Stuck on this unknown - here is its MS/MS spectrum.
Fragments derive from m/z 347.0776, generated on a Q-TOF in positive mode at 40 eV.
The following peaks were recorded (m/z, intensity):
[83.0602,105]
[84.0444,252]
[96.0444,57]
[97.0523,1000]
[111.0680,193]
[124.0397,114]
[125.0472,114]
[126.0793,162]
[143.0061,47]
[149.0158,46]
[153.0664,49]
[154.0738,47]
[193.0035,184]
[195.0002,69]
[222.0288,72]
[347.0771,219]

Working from [M+H]+: M = 347.0776 - 1.0073 = 346.0703 Da.
formula_candidates=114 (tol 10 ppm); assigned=C15H14ClF3N2O2; error=+2.1 ppm; rdbe=8
What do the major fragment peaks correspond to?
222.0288 C9H8ClF3N+, loss of C6H7NO2
193.0035 C8H5ClF3+, loss of C7H10N2O2
126.0793 C6H10N2O+, loss of C9H5ClF3O
124.0397 C6H6NO2+, loss of C9H9ClF3N
97.0523 C5H7NO+, loss of C10H8ClF3NO
96.0444 C5H6NO+, loss of C10H9ClF3NO
84.0444 C4H6NO+, loss of C11H9ClF3NO
This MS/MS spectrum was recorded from Cc1nc(C)c(C(=O)N(C)C(c2ccc(Cl)cc2)C(F)(F)F)o1, which has the formula C15H14ClF3N2O2.
